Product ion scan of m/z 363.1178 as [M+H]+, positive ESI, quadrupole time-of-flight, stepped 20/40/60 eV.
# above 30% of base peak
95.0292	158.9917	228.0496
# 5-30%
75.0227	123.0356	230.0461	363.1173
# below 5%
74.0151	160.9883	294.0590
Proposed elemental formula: C18H19FN2O3S. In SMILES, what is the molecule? CN(C(=O)C1CCCN1S(=O)(=O)c1ccc(F)cc1)c1ccccc1.
